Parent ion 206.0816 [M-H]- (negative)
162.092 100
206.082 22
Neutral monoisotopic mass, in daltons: 207.0895
Candidate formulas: C6H14ClN5O (+0.9 ppm), C5H14N5O2P (+1.8 ppm), C9H15F2NS (-2.2 ppm), C11H13NO3 (-3.2 ppm)
Which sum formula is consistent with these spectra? C11H13NO3
Assign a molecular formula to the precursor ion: C11H12NO3-
Main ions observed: 162.092 C10H12NO-
What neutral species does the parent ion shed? CO2 (carbon dioxide) to 162.092
Structural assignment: Cn1cc(C(=O)O)c2c(c1=O)CCCC2
MS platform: Orbitrap ID-X
CE: NCE 20
